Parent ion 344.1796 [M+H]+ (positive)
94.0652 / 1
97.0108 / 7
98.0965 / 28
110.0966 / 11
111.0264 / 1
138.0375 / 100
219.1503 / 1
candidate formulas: C19H25N3OS (+1.4 ppm), C16H26FN3O2S (-1.9 ppm), C14H20F3N7 (-2.6 ppm), C24H22FN (-3.8 ppm), C9H26FN9S2 (-3.9 ppm); 19 CHNOPSFCl formulas within 5 ppm
formula: C19H25N3OS
fragments: 138.0375 C7H8NS+; 110.0966 C7H12N+; 98.0965 C6H12N+
rdbe: 9
smiles: c1ccc(C)c(OCC2CCN(Cc3nc4c(s3)CCC4)CC2)n1
instrument: Orbitrap ID-X
collision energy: NCE 60%
